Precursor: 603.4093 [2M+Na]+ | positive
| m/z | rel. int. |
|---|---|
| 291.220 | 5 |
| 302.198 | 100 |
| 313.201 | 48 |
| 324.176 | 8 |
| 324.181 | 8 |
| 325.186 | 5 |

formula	C16H26N4O
fragments	313.201 C16H26N4NaO+
instrument	Bruker timsTOF Pro 2
collision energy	20 eV
ccs	254.8
